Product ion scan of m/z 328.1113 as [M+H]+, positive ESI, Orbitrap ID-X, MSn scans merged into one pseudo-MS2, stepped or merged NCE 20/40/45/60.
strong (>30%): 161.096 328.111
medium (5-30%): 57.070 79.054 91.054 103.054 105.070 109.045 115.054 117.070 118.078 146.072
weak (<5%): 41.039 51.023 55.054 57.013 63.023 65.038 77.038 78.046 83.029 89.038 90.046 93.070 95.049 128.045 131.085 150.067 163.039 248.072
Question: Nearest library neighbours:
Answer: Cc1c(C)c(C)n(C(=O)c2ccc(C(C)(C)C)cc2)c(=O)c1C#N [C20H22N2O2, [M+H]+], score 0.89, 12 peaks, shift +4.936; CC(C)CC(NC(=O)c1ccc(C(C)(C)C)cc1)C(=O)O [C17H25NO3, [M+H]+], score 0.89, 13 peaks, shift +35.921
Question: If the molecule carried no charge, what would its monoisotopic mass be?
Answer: 327.1041
Question: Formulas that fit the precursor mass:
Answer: C17H17N3O2S (-0.4 ppm), C15H19FNO4P (+1.4 ppm), C11H23Cl2N5S (-3.4 ppm); 29 CHNOPSFCl formulas within 5 ppm
Question: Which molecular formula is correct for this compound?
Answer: C17H17N3O2S
Question: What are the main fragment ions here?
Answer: 161.096 C11H13O+, 146.072 C10H10O+, 118.078 C9H10+, 117.070 C9H9+, 115.054 C9H7+
Question: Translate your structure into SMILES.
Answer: CC(C)(C)c1ccc(C(=O)Nc2nnc(-c3ccco3)s2)cc1
Question: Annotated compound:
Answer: 4-tert-butyl-N-[5-(2-furyl)-1,3,4-thiadiazol-2-yl]benzamide
